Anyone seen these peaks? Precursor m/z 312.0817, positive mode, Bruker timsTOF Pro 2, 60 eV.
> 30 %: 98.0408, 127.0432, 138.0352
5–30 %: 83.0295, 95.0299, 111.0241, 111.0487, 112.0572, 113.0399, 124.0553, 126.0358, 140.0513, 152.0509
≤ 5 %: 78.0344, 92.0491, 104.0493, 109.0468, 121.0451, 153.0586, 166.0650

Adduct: [M+H]+
Formula: C13H14FN3O3S
Smiles: O=S(=O)(Nc1cc(F)ccc1OCC1CC1)c1cn[nH]c1
Name: N-[2-(cyclopropylmethoxy)-5-fluorophenyl]-1H-pyrazole-4-sulfonamide
